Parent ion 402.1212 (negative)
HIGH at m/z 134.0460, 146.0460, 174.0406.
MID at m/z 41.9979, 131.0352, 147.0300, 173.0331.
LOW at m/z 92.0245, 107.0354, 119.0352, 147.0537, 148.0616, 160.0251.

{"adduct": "[M-H]-", "formula": "C21H17N5O4", "fragments": "41.9979 CNO-", "diagnostic_ions": "41.9979 = cyanate", "smiles": "O=C(O)Cn1cnc2c(NC(=O)OC(c3ccccc3)c3ccccc3)ncnc21", "instrument": "Orbitrap ID-X", "collision_energy": "stepped or merged NCE 20/30/60"}
